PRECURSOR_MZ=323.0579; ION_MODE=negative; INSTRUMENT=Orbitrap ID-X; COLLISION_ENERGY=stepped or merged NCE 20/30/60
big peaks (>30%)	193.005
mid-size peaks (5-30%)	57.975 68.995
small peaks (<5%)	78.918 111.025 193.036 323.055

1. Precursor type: [M-H]-
2. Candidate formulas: C14H11F3N4S (-1.5 ppm), C16H9FN4O3 (-2.1 ppm), C9H14F5N2O3P (-3.2 ppm); 46 CHNOPSFCl formulas within 5 ppm
3. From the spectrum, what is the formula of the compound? C14H11F3N4S
4. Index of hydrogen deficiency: 10
5. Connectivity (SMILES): Cc1cc(C(F)(F)F)nc(SCc2nc3ccccc3[nH]2)n1
